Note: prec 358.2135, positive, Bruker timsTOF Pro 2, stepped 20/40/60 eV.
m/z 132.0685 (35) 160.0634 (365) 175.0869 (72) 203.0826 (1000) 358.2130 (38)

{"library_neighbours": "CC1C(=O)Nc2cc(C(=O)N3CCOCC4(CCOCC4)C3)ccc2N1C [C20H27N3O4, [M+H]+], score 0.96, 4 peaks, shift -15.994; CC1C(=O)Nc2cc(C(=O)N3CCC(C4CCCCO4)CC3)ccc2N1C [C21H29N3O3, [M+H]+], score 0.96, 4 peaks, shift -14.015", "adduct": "[M+H]+", "formula": "C20H27N3O3", "fragments": "203.0826 C11H11N2O2+, 175.0869 C10H11N2O+, 160.0634 C9H8N2O+", "smiles": "CC1C(=O)Nc2cc(C(=O)N3CCC(C4CCCO4)CC3)ccc2N1C", "name": "3,4-dimethyl-7-[4-(oxolan-2-yl)piperidine-1-carbonyl]-1,2,3,4-tetrahydroquinoxalin-2-one"}
